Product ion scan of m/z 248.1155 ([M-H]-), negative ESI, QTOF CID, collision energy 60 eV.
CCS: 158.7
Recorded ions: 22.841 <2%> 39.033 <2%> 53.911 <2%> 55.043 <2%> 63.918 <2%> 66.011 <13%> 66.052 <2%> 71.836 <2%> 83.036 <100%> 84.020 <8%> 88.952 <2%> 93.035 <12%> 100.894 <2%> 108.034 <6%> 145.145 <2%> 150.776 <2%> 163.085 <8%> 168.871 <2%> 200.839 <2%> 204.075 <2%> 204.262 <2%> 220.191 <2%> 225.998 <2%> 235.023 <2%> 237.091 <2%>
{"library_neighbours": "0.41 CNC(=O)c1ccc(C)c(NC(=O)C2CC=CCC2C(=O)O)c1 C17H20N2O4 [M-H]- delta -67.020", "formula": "C11H15N5O2", "smiles": "NC(=O)c1[nH]nnc1NC(=O)CC1C=CCCC1"}
